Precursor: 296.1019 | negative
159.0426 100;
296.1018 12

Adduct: [M-H]-
Neutral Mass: 297.1089
Candidate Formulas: C9H20N3O6P (+0.7 ppm), C14H14F3N3O (+0.9 ppm), C12H19F3NO2P (-4.6 ppm), C14H20ClN3S (+8.5 ppm), C9H15N9OS (-9.6 ppm); 32 CHNOPSFCl formulas within 10 ppm
Formula: C14H14F3N3O
Smiles: Cc1cc(NC(=O)Cc2cccc(C(F)(F)F)c2)n(C)n1
Instrument: Bruker timsTOF Pro 2
Collision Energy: 20/40/60 eV combined
Ccs: 169.3
